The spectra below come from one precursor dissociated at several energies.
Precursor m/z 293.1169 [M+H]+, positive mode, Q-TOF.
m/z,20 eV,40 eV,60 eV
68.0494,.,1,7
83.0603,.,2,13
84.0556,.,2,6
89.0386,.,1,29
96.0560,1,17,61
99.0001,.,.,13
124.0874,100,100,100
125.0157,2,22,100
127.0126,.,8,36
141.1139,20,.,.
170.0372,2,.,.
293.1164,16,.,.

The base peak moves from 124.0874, C6H10N3+, at the lowest energy to 125.0157, C7H6Cl+, at the highest.
Q: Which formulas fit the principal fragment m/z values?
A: 141.1139 C6H13N4+; 125.0157 C7H6Cl+; 124.0874 C6H10N3+; 96.0560 C4H6N3+; 89.0386 C7H5+
Q: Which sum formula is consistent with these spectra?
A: C14H17ClN4O
Q: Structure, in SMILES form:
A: c1(CC(=O)NC(CC)c2nc(C)n[nH]2)cccc(Cl)c1
